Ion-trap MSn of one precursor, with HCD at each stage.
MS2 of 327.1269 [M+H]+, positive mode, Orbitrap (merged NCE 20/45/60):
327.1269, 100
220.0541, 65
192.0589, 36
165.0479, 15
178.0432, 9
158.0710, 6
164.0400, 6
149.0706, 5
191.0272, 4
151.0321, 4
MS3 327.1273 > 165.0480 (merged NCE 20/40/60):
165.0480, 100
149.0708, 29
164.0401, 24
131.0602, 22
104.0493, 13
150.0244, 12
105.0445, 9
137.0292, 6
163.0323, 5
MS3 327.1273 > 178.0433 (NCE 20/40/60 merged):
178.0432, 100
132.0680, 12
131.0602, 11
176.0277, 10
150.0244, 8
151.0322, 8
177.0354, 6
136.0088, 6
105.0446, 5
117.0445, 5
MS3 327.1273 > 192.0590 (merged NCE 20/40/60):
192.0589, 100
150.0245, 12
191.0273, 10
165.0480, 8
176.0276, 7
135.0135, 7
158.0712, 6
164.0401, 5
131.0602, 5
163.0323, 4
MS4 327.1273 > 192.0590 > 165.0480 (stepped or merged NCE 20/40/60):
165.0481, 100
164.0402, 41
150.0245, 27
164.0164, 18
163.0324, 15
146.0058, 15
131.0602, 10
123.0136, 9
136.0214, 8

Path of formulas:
C17H19N4OS+ -(C9H11NO)-> C8H8N3S+
C17H19N4OS+ -(C8H9NO)-> C9H10N3S+ -(CHN)-> C8H9N2S+
Formula: C17H18N4OS
Smiles: c1cccc(CNC(=O)c2sc3nccc(N(C)C)c3c2N)c1
